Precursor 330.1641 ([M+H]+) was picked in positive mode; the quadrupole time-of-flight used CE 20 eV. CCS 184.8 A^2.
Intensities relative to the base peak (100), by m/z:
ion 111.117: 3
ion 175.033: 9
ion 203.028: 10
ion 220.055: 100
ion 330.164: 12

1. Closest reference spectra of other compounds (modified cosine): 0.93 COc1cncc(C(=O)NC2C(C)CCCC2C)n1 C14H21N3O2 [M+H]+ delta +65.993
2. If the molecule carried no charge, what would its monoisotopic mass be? 329.1562
3. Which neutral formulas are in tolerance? C10H25ClFN7S (+1.1 ppm), C18H23N3OS (+1.9 ppm), C13H18F3N7 (-2.3 ppm), C16H25FNO3P (+3.7 ppm); 40 CHNOPSFCl formulas within 10 ppm
4. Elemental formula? C18H23N3OS
5. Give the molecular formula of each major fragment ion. 220.055 C10H10N3OS+, 203.028 C10H7N2OS+, 175.033 C9H7N2S+, 111.117 C8H15+
6. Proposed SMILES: CC1CCC(C)(NC(=O)Cc2csc(-c3cccnc3)n2)CC1
7. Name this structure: N-(1,4-dimethylcyclohexyl)-2-[2-(pyridin-3-yl)-1,3-thiazol-4-yl]acetamide
